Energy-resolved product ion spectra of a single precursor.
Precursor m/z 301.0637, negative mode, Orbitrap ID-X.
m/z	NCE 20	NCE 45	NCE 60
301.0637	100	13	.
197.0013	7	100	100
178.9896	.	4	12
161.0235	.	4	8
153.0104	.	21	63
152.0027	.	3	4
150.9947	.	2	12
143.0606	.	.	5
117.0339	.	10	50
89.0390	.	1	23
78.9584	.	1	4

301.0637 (C17H14ClO3-) is most intense at low collision energy but is overtaken by 197.0013 (C9H6ClO3-) at high collision energy.
1. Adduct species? [M-H]-
2. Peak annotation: 197.0013 C9H6ClO3-, 178.9896 C9H4ClO2-, 153.0104 C8H6ClO-, 150.9947 C8H4ClO-, 117.0339 C8H5O-, 89.0390 C7H5-
3. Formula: C17H15ClO3
4. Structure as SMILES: O=C(C=Cc1ccc(Cl)c(O)c1)OCCc1ccccc1
